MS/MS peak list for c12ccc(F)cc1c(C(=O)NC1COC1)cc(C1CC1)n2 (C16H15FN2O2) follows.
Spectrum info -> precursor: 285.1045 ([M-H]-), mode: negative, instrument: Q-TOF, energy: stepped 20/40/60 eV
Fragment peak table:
"mass/charge","Abund %"
"164.0505","2"
"166.0661","100"
"186.0723","80"
"255.0943","54"
"285.1042","4"
Collision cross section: 170.2
